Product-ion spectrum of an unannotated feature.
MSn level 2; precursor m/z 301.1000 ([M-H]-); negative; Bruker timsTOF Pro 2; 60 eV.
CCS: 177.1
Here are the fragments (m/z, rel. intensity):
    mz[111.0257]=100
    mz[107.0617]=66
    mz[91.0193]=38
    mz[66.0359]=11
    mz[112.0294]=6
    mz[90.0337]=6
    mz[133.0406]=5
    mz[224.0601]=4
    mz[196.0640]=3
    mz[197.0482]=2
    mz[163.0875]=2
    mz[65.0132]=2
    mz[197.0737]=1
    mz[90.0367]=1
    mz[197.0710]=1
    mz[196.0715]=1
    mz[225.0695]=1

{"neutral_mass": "302.1067", "formula": "C16H15FN2O3", "rdbe": "10", "groups": "amide, phenol, benzene ring, aryl fluoride", "smiles": "CCC(=O)Nc1cccc(NC(=O)c2ccc(O)cc2F)c1"}
